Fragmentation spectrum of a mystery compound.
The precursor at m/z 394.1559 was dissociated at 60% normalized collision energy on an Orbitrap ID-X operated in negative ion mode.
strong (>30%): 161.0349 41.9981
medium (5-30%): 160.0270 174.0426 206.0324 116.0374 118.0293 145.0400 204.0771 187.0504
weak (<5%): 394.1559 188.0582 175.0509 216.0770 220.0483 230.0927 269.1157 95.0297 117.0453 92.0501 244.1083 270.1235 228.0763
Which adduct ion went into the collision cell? [M-H]-. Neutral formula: C22H22FN3O3. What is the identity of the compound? Ketanserin. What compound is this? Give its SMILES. O=C(c1ccc(F)cc1)C1CCN(CCn2c(=O)[nH]c3ccccc3c2=O)CC1.
